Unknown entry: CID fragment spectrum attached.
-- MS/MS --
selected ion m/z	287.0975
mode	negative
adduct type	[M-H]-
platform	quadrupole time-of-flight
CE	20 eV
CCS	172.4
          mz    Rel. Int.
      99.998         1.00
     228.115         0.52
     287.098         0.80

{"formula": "C14H16N4OS", "groups": "urea; benzene ring", "smiles": "c12ccccc1C(CNC(=O)Nc1nncs1)CCC2"}
